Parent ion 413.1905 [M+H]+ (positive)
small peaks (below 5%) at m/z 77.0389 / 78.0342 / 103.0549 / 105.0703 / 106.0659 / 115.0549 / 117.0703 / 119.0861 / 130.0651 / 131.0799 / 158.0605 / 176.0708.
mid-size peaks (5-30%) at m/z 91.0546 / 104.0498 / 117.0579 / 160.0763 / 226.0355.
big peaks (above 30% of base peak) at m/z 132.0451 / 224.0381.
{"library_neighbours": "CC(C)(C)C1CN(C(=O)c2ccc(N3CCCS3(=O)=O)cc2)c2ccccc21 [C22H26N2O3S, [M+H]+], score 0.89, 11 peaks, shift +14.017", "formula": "C23H28N2O3S", "precursor_ion": "C23H29N2O3S+", "smiles": "CCC(c1ccccc1)C1CCCN1C(=O)c1ccc(N2CCCS2(=O)=O)cc1", "name": "2-{4-[2-(1-phenylpropyl)pyrrolidine-1-carbonyl]phenyl}-1lambda6,2-thiazolidine-1,1-dione", "instrument": "Bruker timsTOF Pro 2", "collision_energy": "60 eV", "ccs": "203.4"}
